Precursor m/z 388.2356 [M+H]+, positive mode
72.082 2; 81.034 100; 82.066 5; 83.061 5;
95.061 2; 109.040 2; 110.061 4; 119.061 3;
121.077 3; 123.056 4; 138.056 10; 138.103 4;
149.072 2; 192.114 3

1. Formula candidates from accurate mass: C14H35Cl2N7O (+0.8 ppm), C12H31ClFN9O2 (+2.6 ppm), C20H29N5O3 (+3.3 ppm), C17H33N5O3S (-5.4 ppm), C13H34FN7OS2 (+8.5 ppm); 43 CHNOPSFCl formulas within 10 ppm
2. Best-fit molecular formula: C20H29N5O3
3. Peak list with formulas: 192.114 C10H14N3O+, 138.103 C7H12N3+, 138.056 C7H8NO2+, 121.077 C7H9N2+, 110.061 C6H8NO+, 83.061 C4H7N2+, 82.066 C5H8N+, 81.034 C5H5O+
4. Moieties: amide; lactam; tertiary amine; furan; imidazole
5. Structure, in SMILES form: CCN1C(=O)CC(C(=O)N(CCN(C)C)Cc2ccco2)C1c1nccn1C
6. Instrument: Bruker timsTOF Pro 2
7. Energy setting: 60 eV
8. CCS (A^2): 188.3
